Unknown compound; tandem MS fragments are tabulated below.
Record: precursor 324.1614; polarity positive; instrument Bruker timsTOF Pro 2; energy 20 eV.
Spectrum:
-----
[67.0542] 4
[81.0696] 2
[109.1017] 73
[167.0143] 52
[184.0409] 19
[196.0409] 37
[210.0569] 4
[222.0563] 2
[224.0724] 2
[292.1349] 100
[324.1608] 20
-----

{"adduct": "[M+H]+", "precursor_ion": "C17H23FNO4+", "neutral_losses": "CH4O (methanol) to 292.1349", "formula": "C17H22FNO4", "groups": "carboxylic acid, amide, methoxy, benzene ring, pyrrolidine, aryl fluoride", "smiles": "CCCC1(COC)CCCN1C(=O)c1ccc(C(=O)O)cc1F"}
